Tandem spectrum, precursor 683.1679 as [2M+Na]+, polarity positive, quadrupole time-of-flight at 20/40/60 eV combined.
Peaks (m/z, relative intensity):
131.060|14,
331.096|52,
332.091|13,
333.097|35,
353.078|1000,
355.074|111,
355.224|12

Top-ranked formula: C16H15ClN4O2
Structure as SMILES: NC(=O)c1nccnc1C(=O)NCC1(c2ccccc2Cl)CC1
What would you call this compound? N2-{[1-(2-chlorophenyl)cyclopropyl]methyl}pyrazine-2,3-dicarboxamide
